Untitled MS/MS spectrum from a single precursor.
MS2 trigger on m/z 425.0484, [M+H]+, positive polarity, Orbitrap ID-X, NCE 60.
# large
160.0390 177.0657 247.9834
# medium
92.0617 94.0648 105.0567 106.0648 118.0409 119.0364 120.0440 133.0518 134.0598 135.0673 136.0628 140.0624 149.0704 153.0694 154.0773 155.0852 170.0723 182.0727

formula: C21H17BrN2O3
groups: amide; benzene ring; aryl bromide
smiles: NC(=O)c1ccc(NC(=O)COc2ccc(-c3ccccc3)cc2Br)cc1
